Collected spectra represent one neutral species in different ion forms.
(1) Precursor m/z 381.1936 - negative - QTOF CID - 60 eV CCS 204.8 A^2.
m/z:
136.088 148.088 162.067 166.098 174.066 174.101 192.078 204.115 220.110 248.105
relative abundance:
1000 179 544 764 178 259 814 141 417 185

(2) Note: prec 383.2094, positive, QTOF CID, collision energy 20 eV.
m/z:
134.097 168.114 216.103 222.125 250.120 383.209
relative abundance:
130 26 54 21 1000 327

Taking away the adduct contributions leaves 382.2009 from 381.1936 as [M-H]-, 382.2021 from 383.2094 as [M+H]+.
formula	C21H26N4O3
fragments	from the [M-H]- precursor, 220.110 C11H14N3O2-, 192.078 C9H10N3O2-, 166.098 C8H12N3O-, 162.067 C8H8N3O-, 136.088 C7H10N3-
smiles	CCc1ccccc1N1CC(C(=O)Nc2cc(C3CCOCC3)[nH]n2)CC1=O
